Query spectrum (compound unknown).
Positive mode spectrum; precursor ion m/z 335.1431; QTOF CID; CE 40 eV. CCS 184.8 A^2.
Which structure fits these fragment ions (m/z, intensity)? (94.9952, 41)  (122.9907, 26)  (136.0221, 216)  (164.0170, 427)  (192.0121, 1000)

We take [M+H]+, so the intact neutral weighs 335.1431 - 1.0073 = 334.1358 Da.
Accurate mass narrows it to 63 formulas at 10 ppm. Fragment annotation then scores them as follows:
C10H22N8OS2 +0.1 ppm, 75%
C11H21F3N2O6 +2.0 ppm, 83%
C17H22N2O3S +2.1 ppm, 100%
Going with C17H22N2O3S here - most fragments fit it, +2.1 ppm off, RDBE 8.
Going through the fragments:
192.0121 C9H6NO2S+, loss of C8H17NO
164.0170 C8H6NOS+, loss of C9H17NO2
136.0221 C7H6NS+, loss of C10H17NO3
What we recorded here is {1-[5-(2-methyl-1,3-thiazol-4-yl)furan-3-carbonyl]-3-propylpyrrolidin-3-yl}methanol, with formula C17H22N2O3S and SMILES CCCC1(CO)CCN(C(=O)c2coc(-c3csc(C)n3)c2)C1.
